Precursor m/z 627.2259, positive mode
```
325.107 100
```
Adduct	[2M+Na]+
Formula	C15H15FN4O2
Instrument	Bruker timsTOF Pro 2
Collision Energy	40 eV
Ccs	250.4
